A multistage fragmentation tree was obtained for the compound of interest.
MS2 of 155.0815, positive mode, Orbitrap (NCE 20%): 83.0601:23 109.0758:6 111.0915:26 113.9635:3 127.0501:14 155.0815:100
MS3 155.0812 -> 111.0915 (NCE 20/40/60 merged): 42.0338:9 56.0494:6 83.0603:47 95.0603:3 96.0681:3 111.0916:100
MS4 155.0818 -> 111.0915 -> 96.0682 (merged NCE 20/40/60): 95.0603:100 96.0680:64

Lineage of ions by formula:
C7H11N2O2+ -(CO2)-> C6H11N2+ -(CH3)-> C5H8N2+
Question: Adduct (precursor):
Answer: [M+H]+
Question: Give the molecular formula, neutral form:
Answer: C7H10N2O2
Question: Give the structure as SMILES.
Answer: CCn1ncc(C(=O)O)c1C
Question: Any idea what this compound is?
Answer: 1-Ethyl-5-methyl-1H-pyrazole-4-carboxylic acid
